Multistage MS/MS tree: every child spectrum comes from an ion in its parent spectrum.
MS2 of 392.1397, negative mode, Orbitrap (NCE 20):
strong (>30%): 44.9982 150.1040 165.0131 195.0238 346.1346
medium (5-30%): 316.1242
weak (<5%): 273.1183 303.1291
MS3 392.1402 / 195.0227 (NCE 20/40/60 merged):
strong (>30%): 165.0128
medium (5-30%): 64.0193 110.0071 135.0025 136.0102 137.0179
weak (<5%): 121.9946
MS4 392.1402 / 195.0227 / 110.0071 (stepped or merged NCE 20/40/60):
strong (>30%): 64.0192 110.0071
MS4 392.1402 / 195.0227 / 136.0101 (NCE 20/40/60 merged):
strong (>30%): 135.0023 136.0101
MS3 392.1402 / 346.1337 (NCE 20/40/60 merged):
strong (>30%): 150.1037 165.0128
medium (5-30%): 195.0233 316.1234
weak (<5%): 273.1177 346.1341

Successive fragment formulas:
C17H22N5O4S-, minus C9H15N3O2 gives C8H7N2O2S-, minus C3H3NO2 gives C5H4NS-
C17H22N5O4S-, minus C9H15N3O2 gives C8H7N2O2S-, minus C2H3O2 gives C6H4N2S-
C17H22N5O4S-, minus CH2O2 gives C16H20N5O2S-
Adduct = [M+HCOO]-
Formula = C16H21N5O2S
Smiles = Cc1ccc(NC(=O)NCc2nc3c(s2)COCC3)c(N(C)C)n1
